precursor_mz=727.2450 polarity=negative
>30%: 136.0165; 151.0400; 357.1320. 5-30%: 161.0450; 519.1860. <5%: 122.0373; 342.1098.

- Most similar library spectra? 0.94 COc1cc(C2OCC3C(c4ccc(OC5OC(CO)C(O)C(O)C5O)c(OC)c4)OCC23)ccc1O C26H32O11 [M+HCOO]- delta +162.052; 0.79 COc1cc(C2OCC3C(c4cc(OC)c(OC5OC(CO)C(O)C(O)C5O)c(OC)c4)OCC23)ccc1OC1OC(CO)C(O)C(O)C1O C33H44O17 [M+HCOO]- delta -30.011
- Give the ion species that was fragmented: [M+HCOO]-
- Neutral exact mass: 682.2473
- What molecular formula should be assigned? C32H42O16
- Note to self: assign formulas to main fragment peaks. 519.1860 C26H31O11-; 161.0450 C6H9O5-; 151.0400 C8H7O3-
- Ring/double-bond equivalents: 12
- Class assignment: Lignans, neolignans and related compounds / Lignan glycosides
- Metabolite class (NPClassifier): Shikimates and Phenylpropanoids > Lignans
- Which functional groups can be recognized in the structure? alcohol, methoxy, glycoside, benzene ring
- Structure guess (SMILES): OC1C(Oc2ccc(C3OCC4C(c5ccc(OC6OC(CO)C(O)C(O)C6O)c(OC)c5)OCC34)cc2OC)OC(CO)C(O)C1O
- Known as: Pinoresinol diglucoside
- Literature-reported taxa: Eucommia ulmoides, Sedum sarmentosum, Eleutherococcus senticosus
- Instrument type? Orbitrap ID-X
- Collision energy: NCE 15/20/60 merged
